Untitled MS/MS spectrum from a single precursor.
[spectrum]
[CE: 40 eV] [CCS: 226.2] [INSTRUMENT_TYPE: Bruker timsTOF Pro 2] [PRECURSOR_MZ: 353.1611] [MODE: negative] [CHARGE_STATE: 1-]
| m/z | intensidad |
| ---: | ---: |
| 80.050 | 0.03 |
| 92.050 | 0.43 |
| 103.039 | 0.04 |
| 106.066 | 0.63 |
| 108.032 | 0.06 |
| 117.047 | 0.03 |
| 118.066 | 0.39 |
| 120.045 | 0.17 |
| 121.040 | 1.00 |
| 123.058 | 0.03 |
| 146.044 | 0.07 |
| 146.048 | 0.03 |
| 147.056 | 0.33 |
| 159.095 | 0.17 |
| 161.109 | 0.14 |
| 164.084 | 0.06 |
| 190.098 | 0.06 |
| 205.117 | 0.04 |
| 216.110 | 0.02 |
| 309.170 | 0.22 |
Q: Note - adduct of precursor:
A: [M-H]-
Q: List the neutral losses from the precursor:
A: CO2 (carbon dioxide) to 309.170
Q: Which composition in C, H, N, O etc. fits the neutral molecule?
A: C19H22N4O3
Q: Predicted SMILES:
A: O=C(O)c1ccc(C(=O)NCCN2CCN(c3ccccc3)CC2)nc1
